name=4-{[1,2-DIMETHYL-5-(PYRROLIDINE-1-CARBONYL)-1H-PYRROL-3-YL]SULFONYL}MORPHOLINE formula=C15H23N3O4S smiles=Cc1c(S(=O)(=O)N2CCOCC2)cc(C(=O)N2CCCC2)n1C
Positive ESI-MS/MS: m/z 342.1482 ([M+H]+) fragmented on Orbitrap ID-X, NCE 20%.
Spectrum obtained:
342.1475  36, 271.0747  13, 255.0796  83, 207.1127  8, 192.1255  7, 98.0597  100, 86.0597  3, 55.0541  2
